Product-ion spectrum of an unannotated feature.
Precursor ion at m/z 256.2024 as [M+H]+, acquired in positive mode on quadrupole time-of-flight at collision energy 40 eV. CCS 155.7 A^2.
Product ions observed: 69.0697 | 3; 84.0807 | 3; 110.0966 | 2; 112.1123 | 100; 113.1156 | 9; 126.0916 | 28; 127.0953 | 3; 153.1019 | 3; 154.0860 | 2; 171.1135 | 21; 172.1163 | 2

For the [M+H]+ case the neutral comes to 256.2024 - 1.0073 = 255.1951 Da.
Only C13H25N3O2 fits within 10 ppm (+1.7 ppm, RDBE 3).
Consistent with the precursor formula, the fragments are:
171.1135 C8H15N2O2+, loss of piperidine (C5H11N)
153.1019 C8H13N2O+, loss of C5H13NO
126.0916 C7H12NO+, loss of C6H14N2O
112.1123 C7H14N+, loss of C6H12N2O2
84.0807 C5H10N+, loss of C8H16N2O2; tetrahydropyridinium (piperidine type)
Fragments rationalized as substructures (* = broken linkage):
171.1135 *CCN1CCCC(O)(C(N)=O)C1
153.1019 *CCN1CCCC(*)(C(N)=O)C1
126.0916 *CCN1CCCC(*)(O)C1
112.1123 *CCN1CCCCC1
These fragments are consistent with 3-hydroxy-1-[2-(piperidin-1-yl)ethyl]piperidine-3-carboxamide, C13H25N3O2 (NC(=O)C1(O)CCCN(CCN2CCCCC2)C1).
